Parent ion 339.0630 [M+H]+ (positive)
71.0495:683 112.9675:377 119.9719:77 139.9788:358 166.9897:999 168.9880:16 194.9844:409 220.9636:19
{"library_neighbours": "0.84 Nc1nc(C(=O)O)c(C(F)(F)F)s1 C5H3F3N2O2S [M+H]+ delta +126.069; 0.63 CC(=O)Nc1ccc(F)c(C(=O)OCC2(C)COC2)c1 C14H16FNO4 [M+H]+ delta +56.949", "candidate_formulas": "C12H13F3N2O4S (+2.7 ppm), C10H10F4N6OS (-4.6 ppm), C10H16ClF4N2O2P (-5.0 ppm), C13H20FO3PS2 (-5.4 ppm); 129 CHNOPSFCl formulas within 10 ppm", "formula": "C12H13F3N2O4S", "groups": "ester; amide; thiazole; trifluoromethyl", "smiles": "CCOC(=O)c1nc(NC(=O)C2CCCO2)sc1C(F)(F)F", "instrument": "Bruker timsTOF Pro 2", "collision_energy": "60 eV", "ccs": "169.0"}
